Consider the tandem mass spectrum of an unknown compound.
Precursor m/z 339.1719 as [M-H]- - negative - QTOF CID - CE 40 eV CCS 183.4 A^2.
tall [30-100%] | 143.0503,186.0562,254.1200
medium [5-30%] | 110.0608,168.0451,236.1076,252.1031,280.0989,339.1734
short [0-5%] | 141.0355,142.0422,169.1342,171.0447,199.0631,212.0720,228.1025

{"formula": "C20H24N2O3", "smiles": "CC(C)NC(=O)C1CCN(C(=O)c2cc3ccccc3cc2O)CC1"}
